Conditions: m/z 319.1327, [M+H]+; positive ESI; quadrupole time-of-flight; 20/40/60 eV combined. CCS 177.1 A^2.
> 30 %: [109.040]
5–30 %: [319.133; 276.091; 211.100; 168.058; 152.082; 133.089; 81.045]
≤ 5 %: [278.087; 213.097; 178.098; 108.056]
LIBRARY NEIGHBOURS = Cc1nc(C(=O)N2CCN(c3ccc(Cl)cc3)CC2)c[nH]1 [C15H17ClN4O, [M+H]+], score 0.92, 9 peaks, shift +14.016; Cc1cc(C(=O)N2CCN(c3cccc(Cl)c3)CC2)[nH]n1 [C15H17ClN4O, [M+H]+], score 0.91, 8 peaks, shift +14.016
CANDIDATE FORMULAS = C8H21Cl2FN8 (+1.2 ppm), C16H19ClN4O (+2.2 ppm), C15H24Cl2N2O (-3.6 ppm), C10H21ClF2N4O3 (-5.0 ppm), C9H15F5N6O (+8.4 ppm); 56 CHNOPSFCl formulas within 10 ppm
FORMULA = C16H19ClN4O
PRECURSOR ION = C16H20ClN4O+
GROUPS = amide, aniline nitrogen, benzene ring, piperazine, imidazole, aryl chloride
SMILES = Cc1[nH]cnc1C(=O)N1CCN(c2cccc(Cl)c2C)CC1
NAME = 1-(3-chloro-2-methylphenyl)-4-(5-methyl-1H-imidazole-4-carbonyl)piperazine
